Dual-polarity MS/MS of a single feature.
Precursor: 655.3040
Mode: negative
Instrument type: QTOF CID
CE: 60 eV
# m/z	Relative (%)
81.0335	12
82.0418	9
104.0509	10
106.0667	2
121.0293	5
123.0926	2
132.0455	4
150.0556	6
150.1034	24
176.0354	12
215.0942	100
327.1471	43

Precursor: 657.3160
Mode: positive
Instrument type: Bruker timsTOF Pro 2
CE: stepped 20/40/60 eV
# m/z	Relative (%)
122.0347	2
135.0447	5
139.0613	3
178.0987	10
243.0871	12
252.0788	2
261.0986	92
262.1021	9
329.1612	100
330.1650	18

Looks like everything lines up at 328.1556 from 655.3040 as [2M-H]-, 328.1544 from 657.3160 as [2M+H]+ neutral.
{"formula": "C17H20N4O3", "fragments": "from the [2M-H]- precursor, 327.1471 C17H19N4O3-, 215.0942 C11H11N4O-, 176.0354 C9H6NO3-, 150.1034 C8H12N3-, 104.0509 C7H6N-", "smiles": "CC(C1CC1)n1cc(NC(=O)NCc2ccc(C(=O)O)cc2)cn1"}
